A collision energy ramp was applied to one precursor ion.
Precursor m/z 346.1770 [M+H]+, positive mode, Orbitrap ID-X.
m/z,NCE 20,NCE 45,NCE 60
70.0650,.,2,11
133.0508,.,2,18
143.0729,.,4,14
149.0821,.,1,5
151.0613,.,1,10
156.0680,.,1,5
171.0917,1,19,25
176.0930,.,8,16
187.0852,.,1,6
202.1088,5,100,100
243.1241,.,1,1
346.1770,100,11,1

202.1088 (C10H12N5+) becomes the base peak at high energy, while 346.1770 (C19H20N7+) holds that role at low energy.
Formula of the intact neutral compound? C19H19N7. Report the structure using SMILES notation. Cn1cnc2ncnc(N3CCN(c4ccnc5ccccc45)CC3)c21. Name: 4-[4-(7-methyl-7H-purin-6-yl)piperazin-1-yl]quinoline.
